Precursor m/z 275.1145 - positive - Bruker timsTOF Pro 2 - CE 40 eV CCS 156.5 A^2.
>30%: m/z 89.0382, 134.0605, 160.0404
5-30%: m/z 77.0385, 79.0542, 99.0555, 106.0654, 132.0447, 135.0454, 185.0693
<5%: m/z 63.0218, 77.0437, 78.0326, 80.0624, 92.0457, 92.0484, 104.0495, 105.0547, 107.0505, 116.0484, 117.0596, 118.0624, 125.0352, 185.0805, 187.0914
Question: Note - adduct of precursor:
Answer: [M+H]+
Question: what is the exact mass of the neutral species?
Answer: 274.1066
Question: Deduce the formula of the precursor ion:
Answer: C13H15N4O3+
Question: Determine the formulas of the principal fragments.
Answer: 160.0404 C9H6NO2+; 134.0605 C8H8NO+; 132.0447 C8H6NO+; 106.0654 C7H8N+; 89.0382 C7H5+
Question: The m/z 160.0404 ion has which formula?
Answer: C9H6NO2+
Question: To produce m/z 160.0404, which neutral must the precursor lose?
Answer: C4H9N3O
Question: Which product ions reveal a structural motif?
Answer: 77.0385 = phenyl
Question: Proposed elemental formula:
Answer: C13H14N4O3
Question: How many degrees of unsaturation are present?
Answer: 9
Question: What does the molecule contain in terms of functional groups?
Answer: amide, urea, benzene ring
Question: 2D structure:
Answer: Cc1cc(NC(=O)NCc2cccc(C(N)=O)c2)no1
Question: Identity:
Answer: 3-({[(5-methyl-1,2-oxazol-3-yl)carbamoyl]amino}methyl)benzamide
